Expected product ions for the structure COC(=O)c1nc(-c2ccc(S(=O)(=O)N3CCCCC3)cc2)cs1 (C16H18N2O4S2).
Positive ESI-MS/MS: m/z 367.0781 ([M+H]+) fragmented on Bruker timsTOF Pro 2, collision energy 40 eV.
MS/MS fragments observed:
>30% at m/z 84.0818, 185.1205, 335.0528.
5-30% at m/z 148.0435, 218.0276, 243.0960, 353.0626.
<5% at m/z 158.0062, 159.0135, 160.0220, 184.1121, 186.0133, 187.0097, 221.9690, 248.0745, 249.0822.
CCS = 191.4
